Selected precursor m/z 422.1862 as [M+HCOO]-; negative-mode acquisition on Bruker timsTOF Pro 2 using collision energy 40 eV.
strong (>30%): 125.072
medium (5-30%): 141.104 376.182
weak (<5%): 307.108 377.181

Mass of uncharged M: 377.1870. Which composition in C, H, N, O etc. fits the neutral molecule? C20H28ClN3O2. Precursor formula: C21H29ClN3O4-. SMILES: CC(=O)N1CCC(NC(=O)NC(c2cccc(Cl)c2)C2CCCC2)CC1.
